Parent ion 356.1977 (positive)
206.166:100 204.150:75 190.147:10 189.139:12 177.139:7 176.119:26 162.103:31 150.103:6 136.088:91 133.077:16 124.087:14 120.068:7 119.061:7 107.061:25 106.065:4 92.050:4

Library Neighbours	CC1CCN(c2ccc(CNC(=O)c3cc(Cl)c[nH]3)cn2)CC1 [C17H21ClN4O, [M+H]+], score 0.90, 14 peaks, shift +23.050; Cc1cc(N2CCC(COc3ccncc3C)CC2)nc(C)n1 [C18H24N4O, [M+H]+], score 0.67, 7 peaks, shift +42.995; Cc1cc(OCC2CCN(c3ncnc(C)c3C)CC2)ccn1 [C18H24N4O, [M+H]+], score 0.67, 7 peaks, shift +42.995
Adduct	[M+H]+
Neutral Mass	355.1896
Candidate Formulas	C12H27ClFN7O2 (+1.5 ppm), C20H25N3O3 (+2.3 ppm), C13H30FN5OS2 (+8.0 ppm); 43 CHNOPSFCl formulas within 10 ppm
Formula	C20H25N3O3
Fragments	206.166 C12H20N3+, 204.150 C12H18N3+, 136.088 C7H10N3+
Groups	amide, phenol, methoxy, benzene ring, pyridine, piperidine
Smiles	COc1ccc(O)c(C(=O)NCc2ccc(N3CCC(C)CC3)nc2)c1
Instrument	Bruker timsTOF Pro 2
Collision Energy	60 eV
Ccs	197.2
